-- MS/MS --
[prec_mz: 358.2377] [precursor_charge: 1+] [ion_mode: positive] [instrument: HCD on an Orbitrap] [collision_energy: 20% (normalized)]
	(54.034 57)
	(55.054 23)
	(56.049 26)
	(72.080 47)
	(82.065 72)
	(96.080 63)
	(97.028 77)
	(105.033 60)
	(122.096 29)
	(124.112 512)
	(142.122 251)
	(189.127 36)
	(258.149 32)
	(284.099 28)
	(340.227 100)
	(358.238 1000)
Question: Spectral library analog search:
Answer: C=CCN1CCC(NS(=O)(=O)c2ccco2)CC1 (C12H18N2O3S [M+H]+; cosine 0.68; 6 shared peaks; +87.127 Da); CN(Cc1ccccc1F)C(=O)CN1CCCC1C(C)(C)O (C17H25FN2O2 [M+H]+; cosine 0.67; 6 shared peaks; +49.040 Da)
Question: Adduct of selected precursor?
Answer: [M+H]+
Question: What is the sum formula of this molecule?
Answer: C22H31NO3
Question: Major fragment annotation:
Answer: 340.227 C22H30NO2+; 142.122 C8H16NO+; 124.112 C8H14N+
Question: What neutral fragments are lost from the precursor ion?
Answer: H2O (water) to 340.227
Question: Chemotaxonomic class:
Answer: Benzenoids / Benzene and substituted derivatives
Question: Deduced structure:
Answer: CCN(CC)CC#CCOC(=O)C(O)(c1ccccc1)C1CCCCC1
Question: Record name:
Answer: oxybutynin
